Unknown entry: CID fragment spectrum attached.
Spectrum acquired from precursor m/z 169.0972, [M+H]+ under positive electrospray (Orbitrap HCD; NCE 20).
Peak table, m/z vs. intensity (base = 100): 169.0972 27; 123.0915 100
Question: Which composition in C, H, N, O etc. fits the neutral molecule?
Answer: C8H12N2O2
Question: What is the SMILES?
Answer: CCC(C(=O)O)n1ccc(C)n1
